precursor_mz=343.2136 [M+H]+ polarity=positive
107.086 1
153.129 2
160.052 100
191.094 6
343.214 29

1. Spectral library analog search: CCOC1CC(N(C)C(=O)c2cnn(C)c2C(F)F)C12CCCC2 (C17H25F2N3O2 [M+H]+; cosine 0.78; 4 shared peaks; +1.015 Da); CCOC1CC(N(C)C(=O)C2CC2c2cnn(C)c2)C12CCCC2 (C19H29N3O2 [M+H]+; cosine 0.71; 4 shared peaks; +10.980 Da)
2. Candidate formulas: C10H28FN8O2P (+1.9 ppm), C19H26N4O2 (+2.2 ppm), C18H31ClN2O2 (-3.2 ppm), C14H27ClN8 (+4.7 ppm); 33 CHNOPSFCl formulas within 10 ppm
3. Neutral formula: C19H26N4O2
4. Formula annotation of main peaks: 191.094 C9H11N4O+; 160.052 C8H6N3O+
5. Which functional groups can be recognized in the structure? amide, pyrazole, pyrimidine
6. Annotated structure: n12ccc(C)nc1c(C(=O)N(C)C1CC(OCC)C13CCCC3)cn2
7. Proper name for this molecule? N-{3-ethoxyspiro[3.4]octan-1-yl}-N,5-dimethylpyrazolo[1,5-a]pyrimidine-3-carboxamide
8. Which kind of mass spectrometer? Bruker timsTOF Pro 2
9. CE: 20 eV
10. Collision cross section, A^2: 184.1
